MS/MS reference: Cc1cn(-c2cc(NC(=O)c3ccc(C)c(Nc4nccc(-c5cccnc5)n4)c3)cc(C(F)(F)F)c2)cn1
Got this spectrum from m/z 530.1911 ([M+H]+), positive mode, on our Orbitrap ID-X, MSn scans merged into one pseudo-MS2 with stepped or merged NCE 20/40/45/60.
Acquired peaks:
"259.097","100.0" [C16H11N4+] "261.113","72.5" [C16H13N4+] "289.108","47.1" [C17H13N4O+] "307.119","44.3" "260.105","41.1" "244.074","19.7" "530.191","16.1" [C28H23F3N7O+] "246.090","10.7" "258.090","8.2" "257.082","5.1" [C16H9N4+] "245.082","5.0" [C15H9N4+] "104.049","4.2" [C7H6N+] "234.102","3.6" "156.055","2.7" [C9H6N3+] "243.066","2.4" [C15H7N4+] "131.060","2.3" [C8H7N2+]
